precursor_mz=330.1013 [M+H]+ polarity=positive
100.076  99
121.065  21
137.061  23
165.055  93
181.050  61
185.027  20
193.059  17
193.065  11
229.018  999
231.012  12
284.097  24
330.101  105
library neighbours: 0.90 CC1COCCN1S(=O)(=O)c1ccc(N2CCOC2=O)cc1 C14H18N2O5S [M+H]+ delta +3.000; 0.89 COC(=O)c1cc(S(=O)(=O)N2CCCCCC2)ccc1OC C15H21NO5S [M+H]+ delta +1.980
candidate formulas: C14H19NO6S (+2.2 ppm), C16H16N3O3P (+3.3 ppm), C10H18F2N3O5P (-3.6 ppm), C14H20ClN3O2S (-7.5 ppm); 61 CHNOPSFCl formulas within 10 ppm
formula: C14H19NO6S
smiles: COc1ccc(S(=O)(=O)N2CCOCC2C)cc1CC(=O)O
name: 2-(2-methoxy-5-{[(3S)-3-methylmorpholin-4-yl]sulfonyl}phenyl)acetic acid
instrument: Bruker timsTOF Pro 2
collision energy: 20 eV
ccs: 167.3
